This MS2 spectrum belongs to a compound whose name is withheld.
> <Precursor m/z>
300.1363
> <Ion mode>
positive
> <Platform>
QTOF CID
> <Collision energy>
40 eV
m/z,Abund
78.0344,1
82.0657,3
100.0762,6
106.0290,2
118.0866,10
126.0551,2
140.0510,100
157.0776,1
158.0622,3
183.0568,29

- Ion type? [M+H]+
- Elemental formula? C13H18FN3O4
- Annotation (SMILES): COc1ccnc(CNC(=O)N2CC(O)CC2CO)c1F
